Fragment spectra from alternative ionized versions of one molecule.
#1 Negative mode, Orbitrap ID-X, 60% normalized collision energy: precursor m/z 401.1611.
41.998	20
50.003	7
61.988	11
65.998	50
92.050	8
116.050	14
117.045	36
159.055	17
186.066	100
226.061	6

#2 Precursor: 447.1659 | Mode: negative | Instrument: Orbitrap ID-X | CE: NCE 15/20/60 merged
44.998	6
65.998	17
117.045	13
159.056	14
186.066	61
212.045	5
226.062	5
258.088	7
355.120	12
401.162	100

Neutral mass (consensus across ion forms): 402.1684 from 401.1611 as [M-H]-; 402.1677 from 447.1659 as [M+HCOO]-
1. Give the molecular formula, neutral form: C23H22N4O3
2. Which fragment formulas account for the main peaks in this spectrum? from the [M+HCOO]- precursor, 401.162 C23H21N4O3-; 355.120 C21H15N4O2-; 258.088 C13H12N3O3-; 186.066 C10H8N3O-; 44.998 CHO2-
3. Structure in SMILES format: c1(-n2nc(C(=O)OCC)c(NCCc3c[nH]c4ccccc34)cc2=O)ccccc1
